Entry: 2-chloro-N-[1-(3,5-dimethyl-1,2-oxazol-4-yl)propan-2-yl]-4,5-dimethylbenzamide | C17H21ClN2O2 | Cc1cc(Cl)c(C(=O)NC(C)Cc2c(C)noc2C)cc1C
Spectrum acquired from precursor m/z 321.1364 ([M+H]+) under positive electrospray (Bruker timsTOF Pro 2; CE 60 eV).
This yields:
mz,intensity,formula
77.0395,47,C6H5+
79.0547,2,
80.0502,13,C5H6N+
81.0579,13,C5H7N+
94.0656,7,C6H8N+
95.0728,5,C6H9N+
96.0813,14,C6H10N+
102.0468,8,C8H6+
103.0548,100,C8H7+
104.0621,48,C8H8+
139.0316,95,C8H8Cl+
167.0271,78,C9H8ClO+
CCS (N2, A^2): 175.0
